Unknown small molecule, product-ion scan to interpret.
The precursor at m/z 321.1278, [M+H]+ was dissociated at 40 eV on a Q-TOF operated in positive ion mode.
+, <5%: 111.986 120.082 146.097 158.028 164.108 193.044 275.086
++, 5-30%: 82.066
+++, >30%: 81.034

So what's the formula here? C16H20N2O3S. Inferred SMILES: CCOC(=O)c1csc(C2CCN(Cc3ccco3)CC2)n1.
